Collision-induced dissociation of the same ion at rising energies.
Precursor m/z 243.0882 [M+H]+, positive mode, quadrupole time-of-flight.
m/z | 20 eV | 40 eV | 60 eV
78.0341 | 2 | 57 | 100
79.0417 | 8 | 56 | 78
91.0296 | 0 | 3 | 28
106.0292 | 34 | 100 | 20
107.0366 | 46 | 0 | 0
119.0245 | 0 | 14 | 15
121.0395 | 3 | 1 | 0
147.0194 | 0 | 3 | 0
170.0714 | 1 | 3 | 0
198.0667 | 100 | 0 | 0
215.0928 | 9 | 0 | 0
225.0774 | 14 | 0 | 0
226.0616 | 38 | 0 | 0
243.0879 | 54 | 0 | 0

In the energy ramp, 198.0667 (C11H8N3O+) starts as the base peak and 78.0341 (C5H4N+) ends as it.
FORMULA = C12H10N4O2
SMILES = NC(=O)c1cccc(NC(=O)c2ccncc2)n1
